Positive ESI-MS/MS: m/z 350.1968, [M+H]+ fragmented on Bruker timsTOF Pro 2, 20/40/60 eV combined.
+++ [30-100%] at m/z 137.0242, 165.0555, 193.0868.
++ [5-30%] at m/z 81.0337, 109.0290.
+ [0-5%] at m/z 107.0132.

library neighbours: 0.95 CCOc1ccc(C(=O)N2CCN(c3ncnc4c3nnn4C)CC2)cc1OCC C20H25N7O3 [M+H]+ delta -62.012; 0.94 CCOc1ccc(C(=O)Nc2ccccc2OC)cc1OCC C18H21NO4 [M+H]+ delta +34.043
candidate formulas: C19H27NO5 (+1.7 ppm), C20H23N5O (-2.1 ppm), C10H26F3N7OS (+6.8 ppm), C15H23N7O3 (+9.4 ppm); 29 CHNOPSFCl formulas within 10 ppm
formula: C19H27NO5
groups: ester, amide, benzene ring
smiles: CCOc1ccc(C(=O)OCC(=O)N2CCCCCC2)cc1OCC
